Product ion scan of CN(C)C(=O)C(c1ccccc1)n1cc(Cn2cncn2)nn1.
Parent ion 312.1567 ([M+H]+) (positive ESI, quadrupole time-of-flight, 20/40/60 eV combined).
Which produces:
<pre>
- m/z:215.118 rel:36
- m/z:162.092 rel:43 assignment:C10H12NO+
- m/z:134.097 rel:1000 assignment:C9H12N+
- m/z:118.066 rel:55 assignment:C8H8N+
- m/z:91.055 rel:58 assignment:C7H7+
- m/z:72.045 rel:45 assignment:C3H6NO+
</pre>
Collision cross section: 177.5
